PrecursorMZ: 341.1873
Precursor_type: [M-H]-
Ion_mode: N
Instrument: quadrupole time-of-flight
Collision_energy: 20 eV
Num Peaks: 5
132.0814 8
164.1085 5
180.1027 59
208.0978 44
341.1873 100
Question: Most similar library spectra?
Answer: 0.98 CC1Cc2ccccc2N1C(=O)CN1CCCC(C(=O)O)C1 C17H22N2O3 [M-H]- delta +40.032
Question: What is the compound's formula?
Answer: C20H26N2O3
Question: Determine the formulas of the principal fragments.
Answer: 208.0978 C11H14NO3-, 180.1027 C10H14NO2-, 164.1085 C10H14NO-, 132.0814 C9H10N-
Question: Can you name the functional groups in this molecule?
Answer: carboxylic acid, amide, tertiary amine, benzene ring, pyrrolidine
Question: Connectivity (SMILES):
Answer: CC1Cc2ccccc2N1C(=O)CN1C(C(=O)O)CC2CCCCC21
